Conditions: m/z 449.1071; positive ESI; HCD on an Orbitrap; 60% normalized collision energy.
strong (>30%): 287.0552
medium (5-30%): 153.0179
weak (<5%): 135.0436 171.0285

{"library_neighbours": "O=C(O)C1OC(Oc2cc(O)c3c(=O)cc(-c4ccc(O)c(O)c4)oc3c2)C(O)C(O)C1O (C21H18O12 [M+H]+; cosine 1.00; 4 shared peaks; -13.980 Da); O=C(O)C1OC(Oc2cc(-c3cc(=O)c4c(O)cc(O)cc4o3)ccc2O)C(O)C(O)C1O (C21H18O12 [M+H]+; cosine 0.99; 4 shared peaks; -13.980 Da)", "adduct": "[M+H]+", "formula": "C21H20O11", "fragments": "287.0552 C15H11O6+; 153.0179 C7H5O4+; 135.0436 C8H7O2+", "diagnostic_ions": "153.0179 = flavonoid A-ring RDA ion (1,3A+)", "class": "Flavonoid glycosides", "groups": "phenol, alcohol, glycoside, benzene ring", "name": "Cynaroside", "smiles": "O=c1cc(-c2ccc(O)c(O)c2)oc2cc(OC3OC(CO)C(O)C(O)C3O)cc(O)c12", "reported_from": "Cynara cardunculus, Olea europaea, Daucus carota and others"}
